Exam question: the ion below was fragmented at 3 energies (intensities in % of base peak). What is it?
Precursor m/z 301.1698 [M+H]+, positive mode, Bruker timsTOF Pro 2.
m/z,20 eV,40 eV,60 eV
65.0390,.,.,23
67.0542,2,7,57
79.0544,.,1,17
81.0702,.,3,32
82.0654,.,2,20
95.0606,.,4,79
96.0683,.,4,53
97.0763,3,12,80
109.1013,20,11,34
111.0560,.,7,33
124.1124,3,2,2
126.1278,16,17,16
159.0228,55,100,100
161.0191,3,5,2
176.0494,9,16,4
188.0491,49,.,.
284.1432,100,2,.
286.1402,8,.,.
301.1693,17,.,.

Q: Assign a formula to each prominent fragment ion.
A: 284.1432 C13H22N3O2S+, 188.0491 C6H10N3O2S+, 126.1278 C8H16N+, 109.1013 C8H13+, 97.0763 C5H9N2+, 96.0683 C5H8N2+, 95.0606 C5H7N2+, 82.0654 C5H8N+
Q: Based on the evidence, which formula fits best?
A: C13H24N4O2S
Q: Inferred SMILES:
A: Cc1n[nH]c(C)c1S(=O)(=O)NCC1(N)CCCCCC1
